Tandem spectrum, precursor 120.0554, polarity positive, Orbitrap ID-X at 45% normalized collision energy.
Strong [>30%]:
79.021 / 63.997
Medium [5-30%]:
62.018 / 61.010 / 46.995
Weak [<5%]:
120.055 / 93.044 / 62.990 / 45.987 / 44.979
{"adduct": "[M+H-2H2O]+", "formula": "C6H9N3O2", "smiles": "CCn1nc(C)c(C(=O)O)n1"}
